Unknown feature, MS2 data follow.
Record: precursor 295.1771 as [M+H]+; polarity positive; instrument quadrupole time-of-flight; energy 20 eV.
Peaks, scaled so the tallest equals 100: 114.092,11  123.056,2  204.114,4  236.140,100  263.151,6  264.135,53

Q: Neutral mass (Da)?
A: 294.1692
Q: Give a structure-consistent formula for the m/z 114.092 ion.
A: C6H12NO+
Q: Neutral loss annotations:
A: CH5N (methylamine) to 264.135
Q: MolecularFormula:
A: C14H22N4O3
Q: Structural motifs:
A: amide, methoxy, pyrrolidine, imidazole
Q: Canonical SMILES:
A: CCn1ccnc1C(=O)N1CCCC1(COC)C(=O)NC
Q: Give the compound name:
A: 1-(1-ethyl-1H-imidazole-2-carbonyl)-2-(methoxymethyl)-N-methylpyrrolidine-2-carboxamide
